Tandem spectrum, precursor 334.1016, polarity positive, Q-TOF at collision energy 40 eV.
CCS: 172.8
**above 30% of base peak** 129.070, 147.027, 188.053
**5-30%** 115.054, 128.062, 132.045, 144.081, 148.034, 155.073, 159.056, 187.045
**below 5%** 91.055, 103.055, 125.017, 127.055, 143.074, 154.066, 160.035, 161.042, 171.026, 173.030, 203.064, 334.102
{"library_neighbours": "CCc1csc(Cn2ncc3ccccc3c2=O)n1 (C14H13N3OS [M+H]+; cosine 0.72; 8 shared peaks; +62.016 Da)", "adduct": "[M+H]+", "formula": "C19H15N3OS", "fragments": "188.053 C11H10NS+; 187.045 C11H9NS+; 159.056 C9H7N2O+", "diagnostic_ions": "91.055 = benzyl/tropylium", "smiles": "c1(Cc2ccccc2)csc(Cn2ncc3ccccc3c2=O)n1"}
